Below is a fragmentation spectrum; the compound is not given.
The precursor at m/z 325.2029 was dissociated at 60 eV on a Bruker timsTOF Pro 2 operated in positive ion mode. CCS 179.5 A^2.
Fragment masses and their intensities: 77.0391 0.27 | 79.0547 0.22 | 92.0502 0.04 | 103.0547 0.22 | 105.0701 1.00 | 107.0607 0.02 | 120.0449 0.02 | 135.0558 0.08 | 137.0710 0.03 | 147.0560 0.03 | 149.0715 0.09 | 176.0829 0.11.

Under [M+H]+, neutral M equals 325.2029 - 1.0073 = 324.1956 Da.
Searched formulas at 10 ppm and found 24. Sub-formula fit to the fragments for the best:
C16H25FN4O2 -1.6 ppm, 100%
C19H24N4O +1.9 ppm, 100%
C17H29N2O2P -3.2 ppm, 95%
C16H28N4OS -8.5 ppm, 100%
Result: C19H24N4O (+1.9 ppm, RDBE 10). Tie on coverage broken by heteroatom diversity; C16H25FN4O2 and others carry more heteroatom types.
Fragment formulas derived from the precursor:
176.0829 C9H10N3O+, loss of C10H15N
105.0701 C8H9+, loss of C11H16N4O
103.0547 C8H7+, loss of C11H18N4O
79.0547 C6H7+, loss of C13H18N4O
77.0391 C6H5+, loss of C13H20N4O; phenyl
The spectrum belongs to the C19H24N4O compound CCN(Cc1nc(N)c2c(C)c(C)oc2n1)Cc1ccccc1C.
